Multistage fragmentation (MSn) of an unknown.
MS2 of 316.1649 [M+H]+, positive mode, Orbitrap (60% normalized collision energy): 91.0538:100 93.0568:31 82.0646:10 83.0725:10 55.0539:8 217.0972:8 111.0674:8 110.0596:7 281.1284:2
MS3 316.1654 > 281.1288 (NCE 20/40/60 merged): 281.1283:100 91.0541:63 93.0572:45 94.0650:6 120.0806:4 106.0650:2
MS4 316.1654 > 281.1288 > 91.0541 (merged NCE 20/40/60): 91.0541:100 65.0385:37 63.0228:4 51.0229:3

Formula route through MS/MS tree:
C17H22N3O3+ -(H5NO)-> C17H17N2O2+ -(C10H10N2O2)-> C7H7+
Q: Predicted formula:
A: C17H21N3O3
Q: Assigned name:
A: 1-(1-benzyl-2,5-dioxopyrrolidin-3-yl)piperidine-4-carboxamide
Q: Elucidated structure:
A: NC(=O)C1CCN(C2CC(=O)N(Cc3ccccc3)C2=O)CC1
